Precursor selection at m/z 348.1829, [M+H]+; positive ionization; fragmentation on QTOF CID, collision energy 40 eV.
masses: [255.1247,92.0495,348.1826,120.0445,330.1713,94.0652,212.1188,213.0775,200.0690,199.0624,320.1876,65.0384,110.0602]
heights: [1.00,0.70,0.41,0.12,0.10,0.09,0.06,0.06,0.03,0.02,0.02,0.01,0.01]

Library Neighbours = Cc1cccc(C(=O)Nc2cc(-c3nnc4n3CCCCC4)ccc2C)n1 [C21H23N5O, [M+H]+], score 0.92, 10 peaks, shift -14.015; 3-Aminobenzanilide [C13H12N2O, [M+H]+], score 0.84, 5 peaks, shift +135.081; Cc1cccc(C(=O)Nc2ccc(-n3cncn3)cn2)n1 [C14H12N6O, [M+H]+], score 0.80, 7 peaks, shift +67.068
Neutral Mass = 347.1746
Formula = C20H21N5O
Fragments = 330.1713 C20H20N5+, 255.1247 C14H15N4O+, 120.0445 C7H6NO+, 94.0652 C6H8N+, 92.0495 C6H6N+
Smiles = N(C(=O)c1cccc(C)n1)c1cccc(-c2nnc3n2CCCCC3)c1
